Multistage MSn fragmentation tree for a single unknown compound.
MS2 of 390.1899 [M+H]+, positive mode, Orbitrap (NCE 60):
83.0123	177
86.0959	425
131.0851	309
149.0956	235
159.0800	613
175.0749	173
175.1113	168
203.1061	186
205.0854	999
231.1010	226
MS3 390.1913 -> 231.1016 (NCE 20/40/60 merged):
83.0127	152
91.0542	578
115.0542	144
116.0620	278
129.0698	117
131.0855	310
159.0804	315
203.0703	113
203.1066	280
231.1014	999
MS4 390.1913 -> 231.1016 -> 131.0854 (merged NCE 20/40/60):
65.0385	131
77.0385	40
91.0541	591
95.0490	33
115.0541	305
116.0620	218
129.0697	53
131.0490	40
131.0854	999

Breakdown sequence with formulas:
C21H28NO6+ -(C7H13NO3)-> C14H15O3+ -(C4H4O3)-> C10H11+
What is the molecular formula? C21H27NO6. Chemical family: Organic acids and derivatives > Carboxylic acids and derivatives. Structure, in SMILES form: Cc1c(C)c(=O)oc2c(C)c(OC(C)C(=O)NC(CC(C)C)C(=O)O)ccc12.
